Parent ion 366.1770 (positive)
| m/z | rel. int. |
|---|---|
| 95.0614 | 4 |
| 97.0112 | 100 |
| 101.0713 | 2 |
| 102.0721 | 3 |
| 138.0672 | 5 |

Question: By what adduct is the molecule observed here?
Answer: [M+H]+
Question: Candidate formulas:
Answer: C22H21F2N3 (-1.7 ppm), C17H24FN5OS (+3.2 ppm), C21H26ClF2N (-6.7 ppm); 55 CHNOPSFCl formulas within 10 ppm
Question: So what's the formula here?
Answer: C17H24FN5OS
Question: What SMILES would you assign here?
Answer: CN(CC1CC(F)CN1Cc1cccs1)C(=O)NCCn1cccn1
Question: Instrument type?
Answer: Bruker timsTOF Pro 2
Question: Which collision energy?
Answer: 60 eV
